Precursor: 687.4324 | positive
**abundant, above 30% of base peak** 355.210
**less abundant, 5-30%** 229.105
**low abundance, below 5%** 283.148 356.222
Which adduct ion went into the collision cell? [2M+Na]+
Anyone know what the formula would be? C18H28N4O2
Formula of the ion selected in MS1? C36H56N8NaO4+
In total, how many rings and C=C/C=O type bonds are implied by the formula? 7
Instrument: Bruker timsTOF Pro 2
Energy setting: 60 eV
Collision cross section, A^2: 273.1
